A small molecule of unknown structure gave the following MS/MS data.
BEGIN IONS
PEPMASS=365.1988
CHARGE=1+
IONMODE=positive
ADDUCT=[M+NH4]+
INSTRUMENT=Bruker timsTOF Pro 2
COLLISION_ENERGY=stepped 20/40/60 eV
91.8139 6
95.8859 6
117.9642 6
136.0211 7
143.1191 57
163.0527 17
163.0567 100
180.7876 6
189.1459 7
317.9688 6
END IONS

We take [M+NH4]+, so the intact neutral weighs 365.1988 - 18.0338 = 347.1650 Da.
Entry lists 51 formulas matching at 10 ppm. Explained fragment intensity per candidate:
C11H22FN9OS -0.7 ppm, 86%
C18H22FN3O3 +1.3 ppm, 86%
C15H23F2N3O4 -2.0 ppm, 86%
C18H25N3O2S -5.1 ppm, 86%
C11H19F2N9O2 +5.8 ppm, 86%
Fragment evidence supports C18H22FN3O3 and C15H23F2N3O4 equally; accepted formula C18H22FN3O3 at +1.3 ppm with RDBE 9.
Proposed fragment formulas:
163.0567 C10H8FO+, loss of C8H18N4O2
143.1191 C7H15N2O+, loss of C11H11FN2O2
The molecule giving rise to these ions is CCN1CCCN(C(=O)NC(C)c2cc3cccc(F)c3o2)CC1=O (C18H22FN3O3).
